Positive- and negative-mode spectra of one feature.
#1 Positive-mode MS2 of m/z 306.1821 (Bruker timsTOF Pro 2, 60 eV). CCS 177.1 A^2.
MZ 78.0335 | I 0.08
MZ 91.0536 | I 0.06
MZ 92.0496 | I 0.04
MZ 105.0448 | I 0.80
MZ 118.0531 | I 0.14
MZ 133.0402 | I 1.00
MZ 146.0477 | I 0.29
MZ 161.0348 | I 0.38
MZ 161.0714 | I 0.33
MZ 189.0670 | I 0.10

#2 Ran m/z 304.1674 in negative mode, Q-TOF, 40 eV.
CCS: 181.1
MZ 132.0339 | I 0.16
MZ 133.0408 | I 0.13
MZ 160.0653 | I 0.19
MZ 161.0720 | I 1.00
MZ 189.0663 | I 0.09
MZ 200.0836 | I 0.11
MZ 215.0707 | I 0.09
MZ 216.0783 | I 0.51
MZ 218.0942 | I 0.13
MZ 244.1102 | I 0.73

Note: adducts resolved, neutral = 305.1748 from 306.1821 as [M+H]+, 305.1747 from 304.1674 as [M-H]-.
Identify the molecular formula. C16H23N3O3. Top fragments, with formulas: from the [M-H]- precursor, 244.1102 C13H14N3O2-, 216.0783 C11H10N3O2-, 161.0720 C9H9N2O-, 160.0653 C9H8N2O-, 132.0339 C7H4N2O-. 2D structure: CCC(O)CN(CC)C(=O)c1ccc2c(c1)[nH]c(=O)n2CC. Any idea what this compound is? N,1-diethyl-N-(2-hydroxybutyl)-2-oxo-2,3-dihydro-1H-1,3-benzodiazole-5-carboxamide.
